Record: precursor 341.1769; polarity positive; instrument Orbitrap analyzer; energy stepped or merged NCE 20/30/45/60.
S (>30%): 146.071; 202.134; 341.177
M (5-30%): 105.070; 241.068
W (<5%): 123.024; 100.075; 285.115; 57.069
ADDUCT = [M+H]+
FORMULA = C19H21FN4O
SMILES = CC(C)Cn1c(CCNC(=O)c2ccccc2F)nc2cccnc21
NAME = 2-FLUORO-N-{2-[3-(2-METHYLPROPYL)-3H-IMIDAZO[4,5-B]PYRIDIN-2-YL]ETHYL}BENZAMIDE
